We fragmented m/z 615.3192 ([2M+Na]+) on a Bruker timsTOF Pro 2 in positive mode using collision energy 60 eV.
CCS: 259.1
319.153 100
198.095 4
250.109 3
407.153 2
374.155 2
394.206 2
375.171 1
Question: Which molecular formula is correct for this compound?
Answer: C17H20N4O
Question: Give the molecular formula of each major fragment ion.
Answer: 319.153 C17H20N4NaO+
Question: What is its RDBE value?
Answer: 10
